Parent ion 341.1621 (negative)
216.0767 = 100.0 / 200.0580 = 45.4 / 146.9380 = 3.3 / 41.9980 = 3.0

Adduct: [M-H]-
Candidate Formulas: C10H24ClFN8O2 (-0.3 ppm), C18H22N4O3 (+0.5 ppm), C17H26O7 (+4.5 ppm); 24 CHNOPSFCl formulas within 5 ppm
Formula: C18H22N4O3
Rdbe: 10
Smiles: Cc1onc(-c2ccccc2)c1C(=O)NNC(=O)NC1CCCCC1
Instrument: Orbitrap ID-X
Collision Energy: NCE 30%
